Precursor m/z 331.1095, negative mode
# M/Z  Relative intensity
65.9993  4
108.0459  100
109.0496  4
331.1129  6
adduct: [M-H]-
candidate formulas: C17H17FN2O4 (-1.4 ppm), C9H19ClF2N6O3 (-2.2 ppm), C14H27Cl2FOS (+7.2 ppm), C18H15F3N2O (+9.4 ppm); 75 CHNOPSFCl formulas within 10 ppm
formula: C17H17FN2O4
groups: carboxylic acid, amide, benzene ring, aryl fluoride
smiles: CC(CC(=O)O)(NC(=O)c1cc(C2CC2)on1)c1cccc(F)c1
instrument: Bruker timsTOF Pro 2
collision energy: stepped 20/40/60 eV
ccs: 183.5
